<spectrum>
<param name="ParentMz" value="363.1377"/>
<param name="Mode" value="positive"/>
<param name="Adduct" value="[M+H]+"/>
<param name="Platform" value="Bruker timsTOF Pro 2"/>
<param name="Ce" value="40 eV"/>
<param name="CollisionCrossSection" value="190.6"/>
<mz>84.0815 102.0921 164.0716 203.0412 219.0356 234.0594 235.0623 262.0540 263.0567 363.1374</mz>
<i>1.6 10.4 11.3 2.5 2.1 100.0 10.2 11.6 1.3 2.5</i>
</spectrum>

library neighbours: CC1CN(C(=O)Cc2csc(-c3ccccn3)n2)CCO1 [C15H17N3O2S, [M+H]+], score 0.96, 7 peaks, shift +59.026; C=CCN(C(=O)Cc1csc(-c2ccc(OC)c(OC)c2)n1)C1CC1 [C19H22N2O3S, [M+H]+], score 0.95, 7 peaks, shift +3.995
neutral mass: 362.1300
formula: C18H22N2O4S
precursor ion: C18H23N2O4S+
fragments: 262.0540 C13H12NO3S+, 234.0594 C12H12NO2S+, 102.0921 C5H12NO+
smiles: COc1ccc(-c2nc(CC(=O)N3CCOC(C)C3)cs2)cc1OC
